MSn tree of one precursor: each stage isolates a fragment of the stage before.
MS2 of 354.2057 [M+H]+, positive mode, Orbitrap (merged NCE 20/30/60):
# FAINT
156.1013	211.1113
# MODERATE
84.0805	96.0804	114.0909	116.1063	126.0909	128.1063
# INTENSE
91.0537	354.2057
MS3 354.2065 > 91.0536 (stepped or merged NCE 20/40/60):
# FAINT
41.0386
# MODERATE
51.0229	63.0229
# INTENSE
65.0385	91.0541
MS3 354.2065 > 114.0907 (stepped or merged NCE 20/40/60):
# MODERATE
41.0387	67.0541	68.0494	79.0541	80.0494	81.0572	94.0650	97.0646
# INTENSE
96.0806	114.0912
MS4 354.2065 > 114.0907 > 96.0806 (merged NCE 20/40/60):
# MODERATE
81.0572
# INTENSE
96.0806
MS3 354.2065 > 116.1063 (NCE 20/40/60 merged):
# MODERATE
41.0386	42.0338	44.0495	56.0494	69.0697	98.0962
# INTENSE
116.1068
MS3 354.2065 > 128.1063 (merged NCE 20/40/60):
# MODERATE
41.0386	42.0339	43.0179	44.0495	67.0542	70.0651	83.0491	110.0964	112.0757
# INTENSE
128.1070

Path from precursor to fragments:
C22H28NO3+ -(C15H21NO3)-> C7H7+
C22H28NO3+ -(C16H16O2)-> C6H12NO+ -(H2O)-> C6H10N+
C22H28NO3+ -(C16H14O2)-> C6H14NO+
C22H28NO3+ -(C15H14O2)-> C7H14NO+
1. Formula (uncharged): C22H27NO3
2. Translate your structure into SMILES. Cc1ccccc1OCC(=O)N1CCCC(COCc2ccccc2)C1
